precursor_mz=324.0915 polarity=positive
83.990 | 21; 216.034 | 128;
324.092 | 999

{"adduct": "[M+H]+", "neutral_mass": "323.0841", "candidate_formulas": "C16H13N5OS (+0.4 ppm), C12H18FNO6S (+1.0 ppm), C10H18ClF4N3S (-1.2 ppm); 31 CHNOPSFCl formulas within 5 ppm", "formula": "C16H13N5OS", "name": "3-(4-methoxybenzyl)-6-(pyridin-2-yl)[1,2,4]triazolo[3,4-b][1,3,4]thiadiazole", "smiles": "COc1ccc(Cc2nnc3sc(-c4ccccn4)nn23)cc1", "instrument": "Orbitrap ID-X", "collision_energy": "NCE 20"}
